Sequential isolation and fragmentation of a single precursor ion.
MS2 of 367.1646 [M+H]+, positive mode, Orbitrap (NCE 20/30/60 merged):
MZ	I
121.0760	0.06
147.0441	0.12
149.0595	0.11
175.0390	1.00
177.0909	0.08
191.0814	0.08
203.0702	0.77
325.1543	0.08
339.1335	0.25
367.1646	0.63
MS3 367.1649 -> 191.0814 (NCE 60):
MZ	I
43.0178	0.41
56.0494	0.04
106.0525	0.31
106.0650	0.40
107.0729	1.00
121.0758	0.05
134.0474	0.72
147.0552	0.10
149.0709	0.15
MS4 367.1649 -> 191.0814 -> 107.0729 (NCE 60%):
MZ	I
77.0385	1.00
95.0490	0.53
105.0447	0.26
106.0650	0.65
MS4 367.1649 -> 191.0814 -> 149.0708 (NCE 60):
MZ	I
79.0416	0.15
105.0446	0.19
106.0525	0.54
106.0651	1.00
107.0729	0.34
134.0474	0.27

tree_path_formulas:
C21H23N2O4+ -(C11H12O2)-> C10H11N2O2+ -(C3H2NO2)-> C7H9N+
C21H23N2O4+ -(C11H12O2)-> C10H11N2O2+ -(C2H2O)-> C8H9N2O+
Q: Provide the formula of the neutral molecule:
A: C21H22N2O4
Q: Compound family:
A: Benzenoids > Benzene and substituted derivatives > Anilides
Q: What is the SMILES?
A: CCOc1ccc2oc(C)c(C(=O)Nc3ccc(N(C)C(C)=O)cc3)c2c1
Q: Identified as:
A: 5-ETHOXY-2-METHYL-N-[4-(N-METHYLACETAMIDO)PHENYL]-1-BENZOFURAN-3-CARBOXAMIDE
